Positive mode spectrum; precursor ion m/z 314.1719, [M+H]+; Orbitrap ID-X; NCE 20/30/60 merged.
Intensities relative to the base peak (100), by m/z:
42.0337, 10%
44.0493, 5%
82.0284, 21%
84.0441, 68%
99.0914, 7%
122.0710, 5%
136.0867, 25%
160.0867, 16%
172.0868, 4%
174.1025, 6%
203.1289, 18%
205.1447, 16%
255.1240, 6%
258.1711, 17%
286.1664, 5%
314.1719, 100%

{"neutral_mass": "313.1651", "precursor_ion": "C15H20N7O+", "fragments": "203.1289 C11H15N4+, 160.0867 C9H10N3+, 136.0867 C7H10N3+", "formula": "C15H19N7O", "rdbe": "10", "groups": "amide, aniline nitrogen, pyrrolidine, pyrimidine", "smiles": "C1C2CN(c3nccc(C)n3)CC2CN1C(=O)c1cn(C)nn1"}
